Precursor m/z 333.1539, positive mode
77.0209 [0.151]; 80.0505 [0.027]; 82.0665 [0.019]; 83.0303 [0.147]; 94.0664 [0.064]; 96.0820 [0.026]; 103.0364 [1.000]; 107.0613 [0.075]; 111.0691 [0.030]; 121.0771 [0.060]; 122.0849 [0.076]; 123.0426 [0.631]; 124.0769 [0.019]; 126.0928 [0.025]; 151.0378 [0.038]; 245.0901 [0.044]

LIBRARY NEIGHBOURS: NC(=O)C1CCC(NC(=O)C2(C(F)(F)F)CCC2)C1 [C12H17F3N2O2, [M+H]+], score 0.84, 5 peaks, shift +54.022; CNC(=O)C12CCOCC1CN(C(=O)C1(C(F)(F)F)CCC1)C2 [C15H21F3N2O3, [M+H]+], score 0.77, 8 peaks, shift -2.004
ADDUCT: [M+H]+
CANDIDATE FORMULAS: C14H19F3N4O2 (+1.8 ppm), C19H22ClFN2 (+3.2 ppm), C16H26ClFN2S (-6.9 ppm); 52 CHNOPSFCl formulas within 10 ppm
FORMULA: C14H19F3N4O2
RDBE: 6
NAME: 4-[(3S,4S)-4-methoxy-1-[1-(trifluoromethyl)cyclobutanecarbonyl]pyrrolidin-3-yl]-1-methyl-1H-1,2,3-triazole
SMILES: COC1CN(C(=O)C2(C(F)(F)F)CCC2)CC1c1cn(C)nn1
INSTRUMENT: Bruker timsTOF Pro 2
COLLISION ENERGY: 40 eV
CCS: 166.9
